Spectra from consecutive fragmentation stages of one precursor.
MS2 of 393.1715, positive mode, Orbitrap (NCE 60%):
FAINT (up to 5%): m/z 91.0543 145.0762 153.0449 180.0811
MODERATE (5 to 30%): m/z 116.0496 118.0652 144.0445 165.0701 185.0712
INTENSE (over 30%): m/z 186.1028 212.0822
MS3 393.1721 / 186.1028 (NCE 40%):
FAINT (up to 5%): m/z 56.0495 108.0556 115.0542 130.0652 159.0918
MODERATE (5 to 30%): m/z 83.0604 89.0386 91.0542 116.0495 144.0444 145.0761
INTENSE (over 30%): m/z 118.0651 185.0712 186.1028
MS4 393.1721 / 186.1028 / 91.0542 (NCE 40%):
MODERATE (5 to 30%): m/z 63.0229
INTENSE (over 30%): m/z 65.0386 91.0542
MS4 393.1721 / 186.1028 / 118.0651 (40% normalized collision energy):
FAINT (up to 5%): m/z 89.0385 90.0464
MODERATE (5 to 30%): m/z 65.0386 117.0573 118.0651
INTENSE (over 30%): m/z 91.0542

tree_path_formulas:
C25H21N4O+, minus C14H9NO gives C11H12N3+, minus C4H5N3 gives C7H7+
{"adduct": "[M+H]+", "formula": "C25H20N4O", "name": "TrkA-IN-1", "smiles": "Cc1ncc(NC(=O)NC2c3ccccc3-c3ccccc32)c(-c2ccccc2)n1"}
